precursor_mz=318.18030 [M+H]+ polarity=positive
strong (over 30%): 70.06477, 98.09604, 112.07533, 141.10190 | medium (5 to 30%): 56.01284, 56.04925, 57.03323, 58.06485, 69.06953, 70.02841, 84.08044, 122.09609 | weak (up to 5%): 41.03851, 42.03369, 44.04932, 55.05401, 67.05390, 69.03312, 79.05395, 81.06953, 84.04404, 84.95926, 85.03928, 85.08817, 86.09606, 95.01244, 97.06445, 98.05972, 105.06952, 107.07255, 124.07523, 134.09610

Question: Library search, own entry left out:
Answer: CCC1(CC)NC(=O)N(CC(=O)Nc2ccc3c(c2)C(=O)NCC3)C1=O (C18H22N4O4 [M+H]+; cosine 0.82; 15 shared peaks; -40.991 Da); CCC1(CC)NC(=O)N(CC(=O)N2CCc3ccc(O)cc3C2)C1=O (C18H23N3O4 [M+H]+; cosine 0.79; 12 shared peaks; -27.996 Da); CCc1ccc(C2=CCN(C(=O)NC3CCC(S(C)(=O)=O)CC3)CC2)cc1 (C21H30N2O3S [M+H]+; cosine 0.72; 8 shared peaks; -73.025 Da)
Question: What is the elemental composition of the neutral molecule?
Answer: C17H23N3O3
Question: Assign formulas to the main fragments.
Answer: 141.10190 C7H13N2O+; 112.07533 C6H10NO+; 98.09604 C6H12N+
Question: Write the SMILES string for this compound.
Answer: CCC1(CC)NC(=O)N(CC(=O)Nc2cc(C)cc(C)c2)C1=O
Question: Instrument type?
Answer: Orbitrap ID-X
Question: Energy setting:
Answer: 60% (normalized)
